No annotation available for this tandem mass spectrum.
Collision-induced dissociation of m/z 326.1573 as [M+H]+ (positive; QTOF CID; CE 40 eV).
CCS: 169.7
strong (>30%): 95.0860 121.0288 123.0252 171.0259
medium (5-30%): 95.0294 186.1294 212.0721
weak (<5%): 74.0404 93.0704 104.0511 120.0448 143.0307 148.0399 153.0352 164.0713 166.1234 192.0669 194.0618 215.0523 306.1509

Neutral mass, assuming [M+H]+: 326.1573 - 1.0073 = 325.1500 Da.
Candidates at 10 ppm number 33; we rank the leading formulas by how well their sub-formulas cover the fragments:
C17H21F2NO3 +3.3 ppm, 100%
C13H20FN7S +4.7 ppm, 100%
C10H21F2N7OS +1.2 ppm, 99%
Peak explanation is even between C17H21F2NO3 and C13H20FN7S. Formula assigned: C17H21F2NO3 (+3.3 ppm, RDBE 7).
So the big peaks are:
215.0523 C10H9F2O3+, loss of C7H13N
212.0721 C10H11FNO3+, loss of C7H11F
192.0669 C10H10NO3+, loss of C7H12F2
171.0259 C8H5F2O2+, loss of C9H17NO
153.0352 C8H6FO2+, loss of C9H16FNO
121.0288 C7H5O2+, loss of C10H17F2NO
95.0860 C7H11+, loss of C10H11F2NO3
95.0294 C6H4F+, loss of C11H18FNO3
93.0704 C7H9+, loss of C10H13F2NO3
Fragment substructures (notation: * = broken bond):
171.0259 *C(=O)c1ccccc1OC(F)F
121.0288 *Oc1ccccc1C(*)=O
95.0860 *CC1(*)CCCCC1
93.0704 *CC1(*)CCCCC1
Verdict: O=C(c1ccccc1OC(F)F)N1CCOC2(CCCCC2)C1 (formula C17H21F2NO3).
